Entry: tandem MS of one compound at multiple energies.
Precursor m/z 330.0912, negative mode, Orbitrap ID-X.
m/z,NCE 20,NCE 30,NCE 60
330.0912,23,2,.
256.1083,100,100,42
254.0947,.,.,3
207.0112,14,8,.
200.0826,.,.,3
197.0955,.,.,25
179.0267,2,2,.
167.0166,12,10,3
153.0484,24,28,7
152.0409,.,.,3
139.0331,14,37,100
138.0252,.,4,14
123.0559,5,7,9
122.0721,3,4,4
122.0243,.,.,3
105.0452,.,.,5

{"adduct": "[M-H]-", "fragments": "207.0112 C10H7O3S-, 153.0484 C7H9N2S-, 139.0331 C6H7N2S-, 138.0252 C6H6N2S-", "formula": "C16H17N3O3S", "smiles": "n1c(C)cc(SCC(=O)Nc2cccc(C(=O)OC)c2)nc1C"}
